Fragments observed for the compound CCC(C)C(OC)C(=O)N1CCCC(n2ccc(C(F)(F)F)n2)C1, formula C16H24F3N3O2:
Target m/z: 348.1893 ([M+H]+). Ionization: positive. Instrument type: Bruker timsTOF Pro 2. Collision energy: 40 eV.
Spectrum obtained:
large (30-100%): 84.082 101.097 152.144
medium (5-30%): 69.071 123.105 220.107 246.086 288.169
Collision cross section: 171.3
